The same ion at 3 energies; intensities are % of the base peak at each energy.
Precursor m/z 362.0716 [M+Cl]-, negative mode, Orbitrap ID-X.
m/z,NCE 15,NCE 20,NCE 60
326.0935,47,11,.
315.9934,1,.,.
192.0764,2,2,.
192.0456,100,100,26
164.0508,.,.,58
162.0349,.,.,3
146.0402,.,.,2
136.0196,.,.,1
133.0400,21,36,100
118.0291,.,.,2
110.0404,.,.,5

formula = C17H14FN3O3
smiles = O=C(CCC(=O)Nc1noc2ccccc12)Nc1ccc(F)cc1
